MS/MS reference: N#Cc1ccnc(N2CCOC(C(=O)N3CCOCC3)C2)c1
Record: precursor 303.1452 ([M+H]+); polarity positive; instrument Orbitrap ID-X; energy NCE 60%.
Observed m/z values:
strong (>30%): 132.0552 [C7H6N3+] 160.0866 [C9H10N3+] 188.0816 [C10H10N3O+]
medium (5-30%): 68.0491 [C4H6N+] 88.0753 [C4H10NO+] 119.0600 [C7H7N2+] 120.0552 [C6H6N3+] 121.0393 [C6H5N2O+] 144.0553 [C8H6N3+] 146.0709 [C8H8N3+] 158.0709 [C9H8N3+] 159.0788 [C9H9N3+] 160.0503 [C8H6N3O+] 170.0710 [C10H8N3+]
weak (<5%): 69.0332 [C4H5O+] 143.0600 [C9H7N2+]
